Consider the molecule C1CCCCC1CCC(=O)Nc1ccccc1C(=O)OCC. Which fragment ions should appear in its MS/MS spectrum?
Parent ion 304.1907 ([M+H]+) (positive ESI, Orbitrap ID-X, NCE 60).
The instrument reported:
mz=55.0540 | int=8
mz=67.0539 | int=13
mz=69.0696 | int=16
mz=79.0539 | int=30
mz=83.0852 | int=3
mz=91.0539 | int=3
mz=92.0491 | int=9
mz=93.0695 | int=31
mz=95.0852 | int=9
mz=120.0440 | int=100
mz=121.1009 | int=20
